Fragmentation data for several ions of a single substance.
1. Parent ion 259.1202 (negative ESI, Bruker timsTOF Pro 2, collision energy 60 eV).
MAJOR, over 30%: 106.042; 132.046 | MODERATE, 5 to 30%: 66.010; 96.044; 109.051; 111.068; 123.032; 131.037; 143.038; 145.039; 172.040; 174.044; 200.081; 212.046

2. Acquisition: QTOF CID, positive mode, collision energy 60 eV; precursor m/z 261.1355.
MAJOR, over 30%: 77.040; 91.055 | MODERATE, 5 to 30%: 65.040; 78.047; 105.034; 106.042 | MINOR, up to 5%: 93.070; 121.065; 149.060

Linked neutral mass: 260.1275 from 259.1202 as [M-H]-, 260.1282 from 261.1355 as [M+H]+
formula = C13H16N4O2
fragments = from the [M+H]+ precursor, 121.065 C8H9O+; 105.034 C7H5O+; 91.055 C7H7+; 78.047 C6H6+; 77.040 C6H5+
smiles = COc1cc(C(=O)Nc2nc(C)nn2C)ccc1C
name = N-(1,3-dimethyl-1H-1,2,4-triazol-5-yl)-3-methoxy-4-methylbenzamide
